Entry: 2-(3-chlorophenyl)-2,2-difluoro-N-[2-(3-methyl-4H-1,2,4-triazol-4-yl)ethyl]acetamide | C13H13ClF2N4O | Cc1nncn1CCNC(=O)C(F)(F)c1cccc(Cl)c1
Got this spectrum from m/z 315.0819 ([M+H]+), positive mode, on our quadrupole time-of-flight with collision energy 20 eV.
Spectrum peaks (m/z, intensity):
strong (>30%): 232.034 [C10H9ClF2NO+]
medium (5-30%): 84.056 [C3H6N3+] 184.033 212.028 [C10H8ClFNO+] 315.083 [C13H14ClF2N4O+]
Collision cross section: 165.2
